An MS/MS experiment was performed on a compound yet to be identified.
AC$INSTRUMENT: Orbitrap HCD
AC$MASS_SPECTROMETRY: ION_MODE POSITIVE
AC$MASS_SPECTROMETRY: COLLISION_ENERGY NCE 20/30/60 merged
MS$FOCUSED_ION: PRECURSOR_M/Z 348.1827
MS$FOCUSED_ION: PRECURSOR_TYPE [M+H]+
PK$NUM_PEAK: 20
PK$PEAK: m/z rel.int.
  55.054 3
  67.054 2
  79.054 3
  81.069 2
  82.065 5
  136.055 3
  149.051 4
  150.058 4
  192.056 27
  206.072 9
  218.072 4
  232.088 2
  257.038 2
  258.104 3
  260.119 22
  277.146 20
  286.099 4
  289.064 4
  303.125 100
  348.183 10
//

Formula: C17H22FN5O2
Rdbe: 9
Groups: urea, benzene ring, piperidine, aryl fluoride
Smiles: CCNC(=O)N1CCC(Cc2n[nH]c(=O)n2-c2ccccc2F)CC1
